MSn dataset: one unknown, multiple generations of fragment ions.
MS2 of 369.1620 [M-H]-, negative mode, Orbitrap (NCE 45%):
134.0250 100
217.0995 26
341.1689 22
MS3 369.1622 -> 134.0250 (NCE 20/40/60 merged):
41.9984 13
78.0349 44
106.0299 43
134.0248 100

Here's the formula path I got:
C21H22FN2O3- -(C14H18FNO)-> C7H4NO2-
Formula	C21H23FN2O3
Smiles	c1ccc(F)c(C(C)N2CCC(C(=O)Nc3ccc4c(c3)OCO4)CC2)c1
